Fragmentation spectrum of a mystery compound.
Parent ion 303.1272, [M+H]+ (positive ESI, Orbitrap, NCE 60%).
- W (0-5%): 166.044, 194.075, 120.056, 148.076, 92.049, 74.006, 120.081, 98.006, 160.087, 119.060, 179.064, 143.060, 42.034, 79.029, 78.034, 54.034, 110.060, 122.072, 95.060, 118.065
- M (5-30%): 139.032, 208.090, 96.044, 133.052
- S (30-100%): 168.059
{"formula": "C15H18N4OS", "smiles": "CSc1nc(C)cc(N2CC(COc3cccnc3)C2)n1"}
